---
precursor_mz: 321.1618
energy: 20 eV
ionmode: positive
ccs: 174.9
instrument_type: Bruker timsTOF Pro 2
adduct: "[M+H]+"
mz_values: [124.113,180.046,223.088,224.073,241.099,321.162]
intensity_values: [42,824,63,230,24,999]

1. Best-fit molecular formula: C17H21FN2O3
2. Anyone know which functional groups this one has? amide, benzene ring, morpholine, aryl fluoride
3. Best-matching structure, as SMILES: CC(=O)Nc1cc(C(=O)N2CCOC3CCCCC32)ccc1F
4. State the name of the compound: N-[2-fluoro-5-(octahydro-2H-1,4-benzoxazine-4-carbonyl)phenyl]acetamide
